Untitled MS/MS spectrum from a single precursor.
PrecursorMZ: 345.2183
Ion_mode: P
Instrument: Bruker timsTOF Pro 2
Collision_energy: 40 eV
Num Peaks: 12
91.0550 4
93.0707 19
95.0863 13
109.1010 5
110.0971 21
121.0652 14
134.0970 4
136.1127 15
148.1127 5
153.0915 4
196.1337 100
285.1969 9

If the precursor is [M+H]+, then M = 345.2183 - 1.0073 = 344.2110 Da.
10 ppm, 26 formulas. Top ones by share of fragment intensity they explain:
C20H28N2O3 +3.0 ppm, 97%
C15H29ClN6O +5.5 ppm, 96%
C14H29N6O2P +6.0 ppm, 97%
C13H25FN8O2 +7.5 ppm, 97%
Result: C20H28N2O3 (+3.0 ppm, RDBE 8). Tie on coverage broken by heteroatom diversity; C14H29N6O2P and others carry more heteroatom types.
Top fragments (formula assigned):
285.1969 C18H25N2O+, loss of C2H4O2
196.1337 C11H18NO2+, loss of C9H11NO
148.1127 C10H14N+, loss of C10H15NO3
136.1127 C9H14N+, loss of C11H15NO3
121.0652 C8H9O+, loss of C12H20N2O2
110.0971 C7H12N+, loss of C13H17NO3
109.1010 C8H13+, loss of C12H16N2O3
95.0863 C7H11+, loss of C13H18N2O3
93.0707 C7H9+, loss of C13H20N2O3
Fragment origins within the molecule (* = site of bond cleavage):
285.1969 *C1N(C(C)C(=O)Nc2c(C)cccc2C)CC12CCCC2
196.1337 *C(C)N1CC2(CCCC2)C1C(=O)OC
136.1127 *C(C)N1CC2(CCCC2)C1*
110.0971 *C1N(*)CC12CCCC2
Candidate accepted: COC(=O)C1N(C(C)C(=O)Nc2c(C)cccc2C)CC12CCCC2, C20H28N2O3.
